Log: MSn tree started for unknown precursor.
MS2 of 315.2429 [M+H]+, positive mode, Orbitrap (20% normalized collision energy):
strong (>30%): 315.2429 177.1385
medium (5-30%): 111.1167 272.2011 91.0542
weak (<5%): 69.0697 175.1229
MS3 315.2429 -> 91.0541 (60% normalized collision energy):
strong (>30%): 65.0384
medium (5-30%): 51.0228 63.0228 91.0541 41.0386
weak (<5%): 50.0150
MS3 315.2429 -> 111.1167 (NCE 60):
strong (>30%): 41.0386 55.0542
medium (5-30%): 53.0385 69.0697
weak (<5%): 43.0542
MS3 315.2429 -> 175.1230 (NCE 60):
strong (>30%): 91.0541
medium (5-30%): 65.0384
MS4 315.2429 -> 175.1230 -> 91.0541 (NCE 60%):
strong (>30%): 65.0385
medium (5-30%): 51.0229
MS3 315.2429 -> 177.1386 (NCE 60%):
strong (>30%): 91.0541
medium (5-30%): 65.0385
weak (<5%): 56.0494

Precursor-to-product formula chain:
C20H31N2O+ -(C13H24N2O)-> C7H7+
C20H31N2O+ -(C12H16N2O)-> C8H15+
C20H31N2O+ -(C9H16O)-> C11H15N2+ -(C4H8N2)-> C7H7+
C20H31N2O+ -(C9H14O)-> C11H17N2+
Formula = C20H30N2O
Smiles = CCC1CCC(C(=O)N2CCN(Cc3ccccc3)CC2)CC1
